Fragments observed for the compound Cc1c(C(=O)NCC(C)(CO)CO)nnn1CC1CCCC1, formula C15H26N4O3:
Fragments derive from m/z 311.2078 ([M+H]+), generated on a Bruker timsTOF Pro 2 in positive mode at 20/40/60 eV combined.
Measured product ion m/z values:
strong (>30%): 293.198 [C15H25N4O2+] 311.208 [C15H27N4O3+]
medium (5-30%): 83.086 [C6H11+] 138.128 164.108 192.114 [C10H14N3O+] 221.140 [C11H17N4O+] 255.207
CCS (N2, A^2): 180.6
